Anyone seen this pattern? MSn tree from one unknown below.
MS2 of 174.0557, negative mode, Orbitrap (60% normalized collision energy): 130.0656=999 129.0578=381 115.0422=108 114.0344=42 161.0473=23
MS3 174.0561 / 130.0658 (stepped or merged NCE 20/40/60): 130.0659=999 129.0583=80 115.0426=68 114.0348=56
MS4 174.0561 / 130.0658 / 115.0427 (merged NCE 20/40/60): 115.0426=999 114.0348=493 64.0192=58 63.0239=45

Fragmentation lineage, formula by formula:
C10H8NO2-, minus CO2 gives C9H8N-, minus CH3 gives C8H5N-
1. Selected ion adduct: [M-H]-
2. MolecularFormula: C10H9NO2
3. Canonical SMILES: c1(C(=O)O)cc2cc(C)ccc2[nH]1
4. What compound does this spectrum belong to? 5-Methyl-1H-indole-2-carboxylic acid
